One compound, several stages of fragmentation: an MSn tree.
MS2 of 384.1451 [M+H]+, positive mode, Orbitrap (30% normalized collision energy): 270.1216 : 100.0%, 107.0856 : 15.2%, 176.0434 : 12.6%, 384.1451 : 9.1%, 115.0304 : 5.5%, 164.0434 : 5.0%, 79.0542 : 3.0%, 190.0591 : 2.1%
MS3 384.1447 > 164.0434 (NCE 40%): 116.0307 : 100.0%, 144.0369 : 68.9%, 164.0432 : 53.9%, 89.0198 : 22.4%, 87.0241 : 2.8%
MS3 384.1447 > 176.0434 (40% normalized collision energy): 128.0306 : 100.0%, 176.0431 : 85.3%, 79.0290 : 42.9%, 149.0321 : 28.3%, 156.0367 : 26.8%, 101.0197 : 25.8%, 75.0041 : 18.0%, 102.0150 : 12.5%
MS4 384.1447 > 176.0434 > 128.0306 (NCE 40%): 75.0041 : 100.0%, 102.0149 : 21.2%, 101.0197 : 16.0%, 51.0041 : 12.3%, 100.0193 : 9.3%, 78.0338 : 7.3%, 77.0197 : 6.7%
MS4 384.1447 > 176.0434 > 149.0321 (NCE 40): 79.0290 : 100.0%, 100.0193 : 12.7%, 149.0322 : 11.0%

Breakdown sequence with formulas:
C17H18F4N5O+ -(C12H13FN2O)-> C5H5F3N3+
C17H18F4N5O+ -(C11H13FN2O)-> C6H5F3N3+ -(FHN2)-> C6H4F2N+
C17H18F4N5O+ -(C11H13FN2O)-> C6H5F3N3+ -(CHN)-> C5H4F3N2+
formula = C17H17F4N5O
smiles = Fc1cnc(OCC23CCCC2CN(c2ccc(C(F)(F)F)nn2)C3)nc1
